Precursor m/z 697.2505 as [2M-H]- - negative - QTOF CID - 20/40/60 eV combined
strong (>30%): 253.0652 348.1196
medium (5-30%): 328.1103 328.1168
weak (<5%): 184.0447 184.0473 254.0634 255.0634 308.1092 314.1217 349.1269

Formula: C14H21F2N3O3S
Smiles: N(CCNC(=O)N(C)CC(F)F)S(=O)(=O)c1cc(C)ccc1C
Name: 3-(2,2-difluoroethyl)-1-[2-(2,5-dimethylbenzenesulfonamido)ethyl]-3-methylurea
